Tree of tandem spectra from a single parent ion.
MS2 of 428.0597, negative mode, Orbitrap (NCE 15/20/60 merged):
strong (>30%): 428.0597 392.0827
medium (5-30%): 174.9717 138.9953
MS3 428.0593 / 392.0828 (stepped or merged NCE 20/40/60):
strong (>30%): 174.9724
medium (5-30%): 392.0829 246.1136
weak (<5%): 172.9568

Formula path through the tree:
C20H21Cl3NO3-, minus ClH gives C20H20Cl2NO3-
ADDUCT: [M+Cl]-
FORMULA: C20H21Cl2NO3
SMILES: O=C(NCC1(c2ccccc2)CCOCC1)C(O)c1cc(Cl)cc(Cl)c1
